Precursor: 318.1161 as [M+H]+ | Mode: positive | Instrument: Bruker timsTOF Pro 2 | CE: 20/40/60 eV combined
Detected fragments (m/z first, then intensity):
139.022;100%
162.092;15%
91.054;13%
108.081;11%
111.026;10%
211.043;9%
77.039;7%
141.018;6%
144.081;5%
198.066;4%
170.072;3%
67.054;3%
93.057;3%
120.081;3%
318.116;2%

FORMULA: C17H19NO3S
SMILES: Cc1ccc(S(=O)(=O)CCC(=O)Nc2ccccc2C)cc1
